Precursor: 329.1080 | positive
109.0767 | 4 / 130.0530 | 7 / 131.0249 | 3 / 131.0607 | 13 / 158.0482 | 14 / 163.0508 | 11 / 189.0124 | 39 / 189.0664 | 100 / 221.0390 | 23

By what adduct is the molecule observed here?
[M+H]+
exact_mass_neutral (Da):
328.0994
Which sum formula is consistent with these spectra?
C16H16N4O2S
Which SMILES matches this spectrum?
COC(=O)c1cccn2cc(CSc3nccn3C3CC3)nc12
Instrument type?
Bruker timsTOF Pro 2
Energy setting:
40 eV
